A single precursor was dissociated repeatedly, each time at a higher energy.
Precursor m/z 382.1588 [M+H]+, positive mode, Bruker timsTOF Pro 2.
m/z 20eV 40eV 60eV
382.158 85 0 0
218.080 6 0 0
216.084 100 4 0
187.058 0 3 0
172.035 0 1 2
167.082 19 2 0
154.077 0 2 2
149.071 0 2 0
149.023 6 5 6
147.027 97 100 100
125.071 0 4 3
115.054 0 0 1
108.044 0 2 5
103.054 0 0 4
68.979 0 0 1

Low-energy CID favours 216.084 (C13H14NS+), whereas high-energy CID favours 147.027 (C9H7S+).
Main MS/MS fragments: 216.084 C13H14NS+, 167.082 C8H11N2O2+, 147.027 C9H7S+. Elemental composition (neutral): C21H23N3O2S. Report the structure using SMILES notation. CC(=O)NCc1cc(OC2CCN(Cc3cc4ccccc4s3)C2)ccn1.
